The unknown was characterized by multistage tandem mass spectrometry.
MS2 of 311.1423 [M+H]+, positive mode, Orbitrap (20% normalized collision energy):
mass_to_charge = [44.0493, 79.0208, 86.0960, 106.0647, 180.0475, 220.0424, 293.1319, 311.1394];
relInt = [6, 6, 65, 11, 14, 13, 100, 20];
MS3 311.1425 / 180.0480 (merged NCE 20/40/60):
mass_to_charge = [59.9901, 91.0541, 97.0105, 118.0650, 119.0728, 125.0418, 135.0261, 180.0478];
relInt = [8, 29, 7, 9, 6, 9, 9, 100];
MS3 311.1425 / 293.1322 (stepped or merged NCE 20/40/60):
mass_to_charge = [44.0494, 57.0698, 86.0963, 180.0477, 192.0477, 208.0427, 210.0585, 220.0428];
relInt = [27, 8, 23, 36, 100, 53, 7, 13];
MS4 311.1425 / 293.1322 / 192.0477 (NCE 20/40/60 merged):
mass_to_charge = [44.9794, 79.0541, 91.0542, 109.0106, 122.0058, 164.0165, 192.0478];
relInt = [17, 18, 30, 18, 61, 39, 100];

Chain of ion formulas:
C15H23N2O3S+, minus C6H13NO2 gives C9H10NOS+
C15H23N2O3S+, minus H2O gives C15H21N2O2S+, minus C5H11NO gives C10H10NOS+
{"formula": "C15H22N2O3S", "smiles": "C1CCc2c(sc(NC(=O)CNCCCC)c2C(=O)O)C1"}
